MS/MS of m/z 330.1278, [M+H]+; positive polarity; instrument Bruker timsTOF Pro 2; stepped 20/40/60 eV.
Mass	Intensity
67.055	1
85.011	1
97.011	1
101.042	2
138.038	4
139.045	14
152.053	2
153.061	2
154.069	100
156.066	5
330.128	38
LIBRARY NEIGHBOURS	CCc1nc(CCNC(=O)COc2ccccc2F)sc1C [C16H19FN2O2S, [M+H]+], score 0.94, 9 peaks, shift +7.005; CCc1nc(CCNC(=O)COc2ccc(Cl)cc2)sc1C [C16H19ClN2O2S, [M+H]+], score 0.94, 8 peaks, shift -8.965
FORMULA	C17H19N3O2S
PRECURSOR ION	C17H20N3O2S+
FRAGMENTS	154.069 C8H12NS+, 139.045 C7H9NS+, 138.038 C7H8NS+
SMILES	CCc1nc(CCNC(=O)COc2ccc(C#N)cc2)sc1C
